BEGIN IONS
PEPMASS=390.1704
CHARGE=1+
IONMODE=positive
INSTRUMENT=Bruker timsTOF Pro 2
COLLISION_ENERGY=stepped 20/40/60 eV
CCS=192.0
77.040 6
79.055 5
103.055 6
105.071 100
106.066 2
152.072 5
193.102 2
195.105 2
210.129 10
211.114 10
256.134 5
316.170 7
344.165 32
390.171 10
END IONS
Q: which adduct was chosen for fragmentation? [M+H]+. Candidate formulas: C24H23NO4 (+1.1 ppm), C12H29FN5O4PS (-7.9 ppm), C11H23ClF3N9O (-9.0 ppm), C14H26F3N3O4S (+9.0 ppm); 94 CHNOPSFCl formulas within 10 ppm. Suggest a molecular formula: C24H23NO4. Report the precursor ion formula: C24H24NO4+. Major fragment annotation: 344.165 C23H22NO2+; 316.170 C22H22NO+; 211.114 C15H15O+; 210.129 C15H16N+; 105.071 C8H9+; 103.055 C8H7+; 79.055 C6H7+; 77.040 C6H5+. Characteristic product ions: 77.040 = phenyl. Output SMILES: Cc1cccc(COc2cccc(CC(=O)Nc3cccc(CC(=O)O)c3)c2)c1.
